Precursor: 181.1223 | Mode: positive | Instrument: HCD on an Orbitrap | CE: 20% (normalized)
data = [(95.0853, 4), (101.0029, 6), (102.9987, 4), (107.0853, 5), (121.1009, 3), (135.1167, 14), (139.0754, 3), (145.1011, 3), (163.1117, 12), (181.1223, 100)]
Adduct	[M+H]+
Neutral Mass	180.1150
Formula	C11H16O2
Fragments	163.1117 C11H15O+; 135.1167 C10H15+; 121.1009 C9H13+; 107.0853 C8H11+; 95.0853 C7H11+
Neutral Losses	H2O (water) to 163.1117; CH2O2 (formic acid (or H2O + CO)) to 135.1167
Class	Organoheterocyclic compounds / Benzofurans
Np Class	Terpenoids > Apocarotenoids
Smiles	CC1(C)CCCC2(C)OC(=O)C=C12
Name	Dihydroactinidiolide
Reported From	Nicotiana tabacum, Vitis vinifera, Centipeda minima, Actinidia polygama and 2 more
